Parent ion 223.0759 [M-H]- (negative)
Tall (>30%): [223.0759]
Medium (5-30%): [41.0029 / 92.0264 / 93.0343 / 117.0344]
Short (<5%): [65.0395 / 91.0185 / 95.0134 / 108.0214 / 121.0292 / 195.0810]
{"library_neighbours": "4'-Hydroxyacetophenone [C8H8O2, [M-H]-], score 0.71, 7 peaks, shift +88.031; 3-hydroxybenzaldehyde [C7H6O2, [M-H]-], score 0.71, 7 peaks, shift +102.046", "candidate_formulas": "C10H13ClN4 (+1.3 ppm), C15H12O2 (-2.5 ppm), C6H14FN4O2P (-3.0 ppm), C10H12F4O (+3.3 ppm); 8 CHNOPSFCl formulas within 5 ppm", "formula": "C15H12O2", "class": "Linear 1,3-diarylpropanoids / Chalcones and dihydrochalcones", "groups": "ketone, phenol, benzene ring", "smiles": "O=C(C=Cc1ccccc1)c1ccc(O)cc1", "name": "4'-Hydroxychalcone", "instrument": "Orbitrap ID-X, MSn scans merged into one pseudo-MS2", "collision_energy": "stepped or merged NCE 20/40/45/60"}
